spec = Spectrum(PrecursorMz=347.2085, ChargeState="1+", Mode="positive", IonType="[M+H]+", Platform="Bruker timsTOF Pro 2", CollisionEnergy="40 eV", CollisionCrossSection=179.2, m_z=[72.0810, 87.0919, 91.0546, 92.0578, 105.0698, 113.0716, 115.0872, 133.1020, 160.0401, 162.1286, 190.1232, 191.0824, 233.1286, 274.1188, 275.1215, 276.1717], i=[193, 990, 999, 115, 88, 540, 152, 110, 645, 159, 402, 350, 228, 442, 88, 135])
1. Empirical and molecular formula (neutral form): C18H26N4O3
2. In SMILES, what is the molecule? N(Cc1ccc(C(=O)N(C)C(C)C)cc1)C(=O)N1CCNC(=O)C1C
